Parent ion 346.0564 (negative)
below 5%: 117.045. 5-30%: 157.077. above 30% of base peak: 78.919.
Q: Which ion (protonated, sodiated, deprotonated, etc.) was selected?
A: [M-H]-
Q: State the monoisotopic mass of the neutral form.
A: 347.0633
Q: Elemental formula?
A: C16H18BrN3O
Q: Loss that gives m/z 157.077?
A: C6H8BrNO
Q: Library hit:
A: [1-(1H-1,3-benzodiazol-2-yl)-2-methylpropyl][(5-bromofuran-2-yl)methyl]amine
Q: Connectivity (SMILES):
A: CC(C)C(NCc1ccc(Br)o1)c1nc2ccccc2[nH]1
Q: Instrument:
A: Bruker timsTOF Pro 2
Q: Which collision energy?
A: 60 eV
Q: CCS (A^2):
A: 178.6
